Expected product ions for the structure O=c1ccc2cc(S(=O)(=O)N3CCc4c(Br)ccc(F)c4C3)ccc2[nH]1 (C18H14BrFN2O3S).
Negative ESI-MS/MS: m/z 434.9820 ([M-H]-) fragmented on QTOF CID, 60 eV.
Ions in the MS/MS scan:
159.032 17
143.038 100 C9H5NO-
142.029 4 C9H4NO-
114.034 6 C8H4N-
Collision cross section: 187.0
